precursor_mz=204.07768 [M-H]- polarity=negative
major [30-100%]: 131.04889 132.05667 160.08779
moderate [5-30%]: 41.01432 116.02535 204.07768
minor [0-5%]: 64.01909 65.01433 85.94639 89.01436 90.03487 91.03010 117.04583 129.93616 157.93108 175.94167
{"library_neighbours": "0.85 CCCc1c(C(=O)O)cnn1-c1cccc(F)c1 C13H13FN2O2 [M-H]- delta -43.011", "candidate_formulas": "C10H11N3O2 (-0.8 ppm), C5H12ClN7 (+3.3 ppm)", "formula": "C10H11N3O2", "fragments": "160.08779 C9H10N3-; 132.05667 C7H6N3-; 131.04889 C7H5N3-", "smiles": "CCn1ncc2cc(C(=O)O)c(C)nc21", "instrument": "Orbitrap ID-X, MSn scans merged into one pseudo-MS2", "collision_energy": "merged NCE 15/20/40/60"}
